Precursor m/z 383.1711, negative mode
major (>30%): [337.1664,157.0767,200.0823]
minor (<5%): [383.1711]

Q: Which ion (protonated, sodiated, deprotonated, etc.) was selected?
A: [M+HCOO]-
Q: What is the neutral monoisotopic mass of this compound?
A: 338.1743
Q: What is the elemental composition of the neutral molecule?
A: C19H22N4O2
Q: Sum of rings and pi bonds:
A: 11
Q: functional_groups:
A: urea, benzene ring, pyridine
Q: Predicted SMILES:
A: C(NC(=O)NCc1c(CC)noc1CC)c1ccc2ncccc2c1
Q: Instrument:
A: Bruker timsTOF Pro 2
Q: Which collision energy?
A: 20 eV
Q: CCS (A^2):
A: 206.4
